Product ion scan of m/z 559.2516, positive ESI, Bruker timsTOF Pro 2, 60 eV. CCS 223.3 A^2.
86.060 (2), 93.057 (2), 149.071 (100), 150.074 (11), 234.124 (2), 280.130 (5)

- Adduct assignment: [2M+H]+
- If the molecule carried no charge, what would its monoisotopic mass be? 279.1219
- Best-fit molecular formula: C13H17N3O4
- Annotated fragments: 280.130 C13H18N3O4+, 149.071 C8H9N2O+
- Please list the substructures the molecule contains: carboxylic acid; amide; morpholine; pyrazole
- Candidate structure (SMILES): O=C(O)C1CN(C(=O)c2n[nH]c3c2CCCC3)CCO1
